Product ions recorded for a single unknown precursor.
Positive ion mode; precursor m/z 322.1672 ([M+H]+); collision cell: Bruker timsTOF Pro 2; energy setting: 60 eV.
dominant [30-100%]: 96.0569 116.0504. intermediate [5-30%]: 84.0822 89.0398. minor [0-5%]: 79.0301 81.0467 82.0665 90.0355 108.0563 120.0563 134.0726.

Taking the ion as [M+H]+, the neutral mass is 322.1672 - 1.0073 = 321.1599 Da.
Formula: C18H19N5O, +3.0 ppm, RDBE 12 (one of 25 candidates at 10 ppm).
Product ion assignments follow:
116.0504 C8H6N+, loss of C10H14N4O
108.0563 C5H6N3+, loss of C13H14N2O
96.0569 C4H6N3+, loss of C14H14N2O
89.0398 C7H5+, loss of C11H15N5O
84.0822 C5H10N+, loss of C13H10N4O; tetrahydropyridinium (piperidine type)
Substructures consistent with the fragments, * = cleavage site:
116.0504 *Cc1ccc(C#N)cc1
108.0563 *C(*)Nc1cccnn1
96.0569 *Nc1cccnn1
89.0398 *Cc1ccc(*)cc1
Compound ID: 4-(2-oxo-2-{4-[(pyridazin-3-yl)amino]piperidin-1-yl}ethyl)benzonitrile; molecular formula C18H19N5O; SMILES N#Cc1ccc(CC(=O)N2CCC(Nc3cccnn3)CC2)cc1
